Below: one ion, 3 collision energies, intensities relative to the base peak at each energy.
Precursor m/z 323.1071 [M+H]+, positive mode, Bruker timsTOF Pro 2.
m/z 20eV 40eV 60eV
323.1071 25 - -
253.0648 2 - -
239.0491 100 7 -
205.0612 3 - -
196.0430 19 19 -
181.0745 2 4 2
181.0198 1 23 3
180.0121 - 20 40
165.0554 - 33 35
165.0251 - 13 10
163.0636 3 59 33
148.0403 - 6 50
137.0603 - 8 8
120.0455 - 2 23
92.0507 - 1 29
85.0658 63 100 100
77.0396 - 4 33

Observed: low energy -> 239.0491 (C10H11N2O3S+) base peak; high energy -> 85.0658 (C5H9O+) base peak.
formula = C15H18N2O4S
smiles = COc1ccc(-c2nnc(SC3CC(OC)C3)o2)cc1OC
name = 2-(3,4-dimethoxyphenyl)-5-[(3-methoxycyclobutyl)sulfanyl]-1,3,4-oxadiazole
